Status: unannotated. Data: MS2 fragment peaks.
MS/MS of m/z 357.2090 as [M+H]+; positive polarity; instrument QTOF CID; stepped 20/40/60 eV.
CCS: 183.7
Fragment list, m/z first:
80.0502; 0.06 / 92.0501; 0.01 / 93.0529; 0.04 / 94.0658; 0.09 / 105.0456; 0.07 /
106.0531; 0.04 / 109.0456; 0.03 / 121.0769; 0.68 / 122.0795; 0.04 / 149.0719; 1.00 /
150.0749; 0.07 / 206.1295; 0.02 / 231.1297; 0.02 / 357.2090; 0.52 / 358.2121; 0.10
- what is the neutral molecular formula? C20H25FN4O
- Suggested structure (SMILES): Cn1ncc(C(=O)N2CCCN(Cc3ccc(F)cc3)CC2)c1C1CC1
